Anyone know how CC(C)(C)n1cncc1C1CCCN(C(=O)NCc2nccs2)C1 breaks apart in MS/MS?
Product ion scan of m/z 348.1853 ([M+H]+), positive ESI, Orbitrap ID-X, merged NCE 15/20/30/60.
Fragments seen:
348.184 (97), 292.123 (438), 178.097 (201), 152.118 (999), 135.091 (77), 133.076 (57), 123.091 (93), 121.076 (35), 98.006 (137), 83.060 (93), 81.044 (127), 70.065 (101)
